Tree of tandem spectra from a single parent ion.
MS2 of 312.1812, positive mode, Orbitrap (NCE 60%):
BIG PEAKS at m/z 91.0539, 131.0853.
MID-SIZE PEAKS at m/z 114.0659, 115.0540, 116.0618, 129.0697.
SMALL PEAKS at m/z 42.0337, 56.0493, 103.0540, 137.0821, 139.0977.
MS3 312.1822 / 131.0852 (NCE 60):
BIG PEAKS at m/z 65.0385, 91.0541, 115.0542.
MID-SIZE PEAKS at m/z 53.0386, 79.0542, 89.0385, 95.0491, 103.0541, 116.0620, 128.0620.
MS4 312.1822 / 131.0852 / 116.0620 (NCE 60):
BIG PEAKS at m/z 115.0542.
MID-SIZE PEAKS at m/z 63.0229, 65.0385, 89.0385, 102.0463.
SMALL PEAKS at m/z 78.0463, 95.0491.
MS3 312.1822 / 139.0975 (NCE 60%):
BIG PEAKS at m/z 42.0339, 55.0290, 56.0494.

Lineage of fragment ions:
C17H22N5O+, minus C7H11N5O gives C10H11+, minus CH3 gives C9H8+
C17H22N5O+, minus C11H11NO gives C6H11N4+
adduct	[M+H-H2O]+
formula	C17H23N5O2
smiles	Cc1nc2n(n1)CCN(C(=O)NCc1ccc(C(C)(C)O)cc1)C2
